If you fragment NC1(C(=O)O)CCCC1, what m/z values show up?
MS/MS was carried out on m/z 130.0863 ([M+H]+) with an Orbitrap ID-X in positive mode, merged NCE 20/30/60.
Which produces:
# STRONG, > 30 %
84.0806 [C5H10N+]
# MEDIUM, 5–30 %
67.0540 [C5H7+]; 130.0862 [C6H12NO2+]
# WEAK, ≤ 5 %
41.0385 [C3H5+]; 56.0494 [C3H6N+]; 65.0384 [C5H5+]
